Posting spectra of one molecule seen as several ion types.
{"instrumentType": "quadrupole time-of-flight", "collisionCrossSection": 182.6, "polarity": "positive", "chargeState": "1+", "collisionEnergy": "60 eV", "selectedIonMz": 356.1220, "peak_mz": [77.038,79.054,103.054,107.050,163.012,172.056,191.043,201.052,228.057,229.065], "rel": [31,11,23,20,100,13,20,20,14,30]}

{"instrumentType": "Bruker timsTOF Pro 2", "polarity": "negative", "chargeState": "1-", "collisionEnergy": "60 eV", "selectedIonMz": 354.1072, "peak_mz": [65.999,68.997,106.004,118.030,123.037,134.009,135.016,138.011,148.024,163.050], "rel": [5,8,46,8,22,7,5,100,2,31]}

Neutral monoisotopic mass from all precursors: 355.1147 from 356.1220 as [M+H]+, 355.1145 from 354.1072 as [M-H]-.
Give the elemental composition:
C16H16F3N3O3
Major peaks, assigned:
from the [M-H]- precursor, 163.050 C6H6F3N2-; 135.016 C4H2F3N2-; 123.037 C6H4FN2-; 118.030 C7H4NO-; 68.997 CF3-
Compound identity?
3-{4-[1-ethyl-5-(trifluoromethyl)-1H-pyrazole-4-amido]phenyl}propanoic acid
Structure, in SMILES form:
CCn1ncc(C(=O)Nc2ccc(CCC(=O)O)cc2)c1C(F)(F)F
